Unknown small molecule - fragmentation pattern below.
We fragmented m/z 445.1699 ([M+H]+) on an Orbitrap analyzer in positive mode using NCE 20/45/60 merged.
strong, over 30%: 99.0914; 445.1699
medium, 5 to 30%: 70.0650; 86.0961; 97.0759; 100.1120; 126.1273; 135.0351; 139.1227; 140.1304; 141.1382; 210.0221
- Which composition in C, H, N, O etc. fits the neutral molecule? C22H25FN4O3S
- Candidate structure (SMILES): CCCCN1CCN(S(=O)(=O)c2ccccc2-c2nc(-c3ccc(F)cc3)no2)CC1
- What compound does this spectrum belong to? 1-BUTYL-4-{2-[3-(4-FLUOROPHENYL)-1,2,4-OXADIAZOL-5-YL]BENZENESULFONYL}PIPERAZINE
